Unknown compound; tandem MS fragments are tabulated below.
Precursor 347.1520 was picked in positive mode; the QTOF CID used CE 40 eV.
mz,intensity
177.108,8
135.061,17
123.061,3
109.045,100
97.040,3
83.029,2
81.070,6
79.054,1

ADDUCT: [M+H]+
NEUTRAL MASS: 346.1441
PRECURSOR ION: C17H20FN4O3+
FRAGMENTS: 177.108 C12H14F+; 135.061 C9H8F+; 109.045 C7H6F+
DIAGNOSTIC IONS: 109.045 = fluorobenzyl
FORMULA: C17H19FN4O3
RDBE: 10
GROUPS: carboxylic acid, amide, benzene ring, aryl fluoride
SMILES: c1cccc(C(NC(=O)Cn2cc(C(=O)O)nn2)C2CCCC2)c1F
